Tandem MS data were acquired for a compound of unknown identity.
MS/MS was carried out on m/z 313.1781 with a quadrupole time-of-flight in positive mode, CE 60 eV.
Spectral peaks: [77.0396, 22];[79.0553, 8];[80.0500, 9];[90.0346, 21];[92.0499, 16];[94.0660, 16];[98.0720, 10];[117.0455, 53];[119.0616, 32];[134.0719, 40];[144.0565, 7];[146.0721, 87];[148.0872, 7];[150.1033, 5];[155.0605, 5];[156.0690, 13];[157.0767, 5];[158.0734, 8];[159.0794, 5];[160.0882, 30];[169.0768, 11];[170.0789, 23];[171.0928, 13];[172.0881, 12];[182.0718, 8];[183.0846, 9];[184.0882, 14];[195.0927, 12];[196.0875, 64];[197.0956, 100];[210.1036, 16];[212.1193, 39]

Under [M+H]+, neutral M equals 313.1781 - 1.0073 = 312.1708 Da.
Neutral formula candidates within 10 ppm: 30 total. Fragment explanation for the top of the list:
C13H21FN6O2 -0.6 ppm, 67%
C14H25N4O2P -2.2 ppm, 67%
C16H20N6O +3.1 ppm, 96%
C13H24N6OS -7.7 ppm, 53%
Of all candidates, C16H20N6O explains the product ions best (+3.1 ppm, RDBE 10).
Candidate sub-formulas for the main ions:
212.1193 C13H14N3+, loss of C3H7N3O
196.0875 C12H10N3+, loss of C4H11N3O
160.0882 C9H10N3+, loss of C7H11N3O
146.0721 C8H8N3+, loss of C8H13N3O
134.0719 C7H8N3+, loss of C9H13N3O
119.0616 C7H7N2+, loss of C9H14N4O
117.0455 C7H5N2+, loss of C9H16N4O
Substructure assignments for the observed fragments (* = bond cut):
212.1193 *CC1(*)CCCN(c2nc(C)ccc2C#N)C1
196.0875 *C1(*)CCCN(c2nc(C)ccc2C#N)C1
134.0719 *N(*)c1nc(C)ccc1C#N
119.0616 *c1nc(C)ccc1C#N
Annotation: Cc1ccc(C#N)c(N2CCCC(O)(Cc3nncn3C)C2)n1, C16H20N6O
